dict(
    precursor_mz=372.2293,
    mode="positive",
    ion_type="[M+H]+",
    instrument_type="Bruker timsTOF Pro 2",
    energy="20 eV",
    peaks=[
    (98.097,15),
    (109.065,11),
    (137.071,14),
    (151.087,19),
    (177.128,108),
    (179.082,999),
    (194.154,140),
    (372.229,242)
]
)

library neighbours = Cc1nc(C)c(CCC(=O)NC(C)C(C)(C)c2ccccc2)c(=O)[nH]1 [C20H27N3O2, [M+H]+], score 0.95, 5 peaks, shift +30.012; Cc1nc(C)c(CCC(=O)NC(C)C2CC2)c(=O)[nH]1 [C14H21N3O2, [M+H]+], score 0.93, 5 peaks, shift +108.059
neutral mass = 371.2209
formula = C21H29N3O3
fragments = 194.154 C12H20NO+; 179.082 C9H11N2O2+; 177.128 C12H17O+
smiles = CCc1ccc(C2CCCCCN2C(=O)CCc2c(C)nc(C)[nH]c2=O)o1
